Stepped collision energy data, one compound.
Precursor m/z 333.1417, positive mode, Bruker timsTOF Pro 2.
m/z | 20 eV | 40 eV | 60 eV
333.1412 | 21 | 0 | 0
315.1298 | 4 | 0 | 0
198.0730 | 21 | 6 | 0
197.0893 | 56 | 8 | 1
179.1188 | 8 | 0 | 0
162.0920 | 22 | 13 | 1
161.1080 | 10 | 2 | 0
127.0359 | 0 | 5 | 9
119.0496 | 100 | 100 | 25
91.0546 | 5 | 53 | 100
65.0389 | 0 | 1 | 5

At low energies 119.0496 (C8H7O+) dominates the spectrum; 91.0546 (C7H7+) does so at high energies.
Adduct	[M+H]+
Fragments	198.0730 C10H10F2NO+, 197.0893 C10H11F2N2+, 119.0496 C8H7O+, 91.0546 C7H7+
Formula	C18H18F2N2O2
Smiles	c1c(F)ccc(F)c1CC(=O)NCCNC(=O)c1cccc(C)c1
